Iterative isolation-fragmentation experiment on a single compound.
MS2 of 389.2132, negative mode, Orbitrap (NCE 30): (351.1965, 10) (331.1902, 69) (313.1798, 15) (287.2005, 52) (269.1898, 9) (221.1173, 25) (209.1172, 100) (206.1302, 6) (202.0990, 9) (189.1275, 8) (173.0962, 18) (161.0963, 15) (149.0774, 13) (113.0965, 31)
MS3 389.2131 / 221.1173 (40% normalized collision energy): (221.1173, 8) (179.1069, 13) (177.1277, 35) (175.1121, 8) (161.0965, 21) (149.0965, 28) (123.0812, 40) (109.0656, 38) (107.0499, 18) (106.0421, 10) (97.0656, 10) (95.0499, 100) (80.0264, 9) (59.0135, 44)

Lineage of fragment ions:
C20H31F2O5-, minus C7H14F2O2 gives C13H17O3-
ADDUCT: [M-H]-
FORMULA: C20H32F2O5
CLASS: Fatty Acyls / Eicosanoids
SMILES: CCCCC(F)(F)C(=O)CCC1C(O)CC(=O)C1CCCCCCC(=O)O
NAME: Prostan-1-oic acid, 16,16-difluoro-11-hydroxy-9,15-dioxo-, (11alpha)-
